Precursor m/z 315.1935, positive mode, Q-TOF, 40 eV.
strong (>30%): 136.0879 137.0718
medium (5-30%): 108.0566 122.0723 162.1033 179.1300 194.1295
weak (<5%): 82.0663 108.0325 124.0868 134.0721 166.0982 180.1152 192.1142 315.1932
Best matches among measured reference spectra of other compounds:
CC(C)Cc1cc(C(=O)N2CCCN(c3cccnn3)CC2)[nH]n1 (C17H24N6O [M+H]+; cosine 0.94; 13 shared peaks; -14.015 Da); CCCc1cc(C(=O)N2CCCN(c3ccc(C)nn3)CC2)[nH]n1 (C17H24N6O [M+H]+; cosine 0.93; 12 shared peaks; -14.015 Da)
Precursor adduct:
[M+H]+
Top-ranked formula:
C16H22N6O
MS2 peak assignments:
194.1295 C10H16N3O+; 179.1300 C9H15N4+; 162.1033 C9H12N3+; 137.0718 C7H9N2O+; 136.0879 C7H10N3+; 134.0721 C7H8N3+; 122.0723 C6H8N3+; 108.0566 C5H6N3+
Structural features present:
amide; pyrazole
Structure, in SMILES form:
c1(C(=O)N2CCCN(c3cccnn3)CC2)cc(CCC)n[nH]1
